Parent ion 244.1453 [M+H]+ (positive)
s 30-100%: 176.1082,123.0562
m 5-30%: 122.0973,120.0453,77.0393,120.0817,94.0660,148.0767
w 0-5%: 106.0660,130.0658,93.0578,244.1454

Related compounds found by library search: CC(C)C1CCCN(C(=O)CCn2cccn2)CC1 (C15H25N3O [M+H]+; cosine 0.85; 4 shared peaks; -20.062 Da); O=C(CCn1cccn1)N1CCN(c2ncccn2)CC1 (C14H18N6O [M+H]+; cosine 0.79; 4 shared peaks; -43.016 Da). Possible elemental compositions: C11H18FN3O2 (-1.2 ppm), C12H22NO2P (-3.3 ppm), C14H17N3O (+3.5 ppm), C8H19F2N3O3 (-5.9 ppm); 8 CHNOPSFCl formulas within 10 ppm. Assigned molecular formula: C14H17N3O. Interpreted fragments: 176.1082 C11H14NO+, 123.0562 C6H7N2O+, 122.0973 C8H12N+, 120.0453 C7H6NO+, 77.0393 C6H5+. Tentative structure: CCN(C(=O)CCn1cccn1)c1ccccc1. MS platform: Bruker timsTOF Pro 2. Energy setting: stepped 20/40/60 eV. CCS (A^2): 155.0.
